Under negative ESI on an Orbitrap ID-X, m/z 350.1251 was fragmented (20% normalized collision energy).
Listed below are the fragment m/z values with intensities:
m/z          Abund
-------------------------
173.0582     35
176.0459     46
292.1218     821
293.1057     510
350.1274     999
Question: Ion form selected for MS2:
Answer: [M-H]-
Question: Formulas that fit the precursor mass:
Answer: C14H21F3N3O2P (+0.1 ppm), C8H23F2N7O2S2 (+0.3 ppm), C18H25NO2S2 (-0.8 ppm), C18H17N5O3 (-2.2 ppm), C10H24ClF2N5O2S (+4.7 ppm); 34 CHNOPSFCl formulas within 5 ppm
Question: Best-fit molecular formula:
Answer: C18H17N5O3
Question: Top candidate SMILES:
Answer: NC(=O)COc1ccc(C(=O)NCc2ccnc(-n3ccnc3)c2)cc1
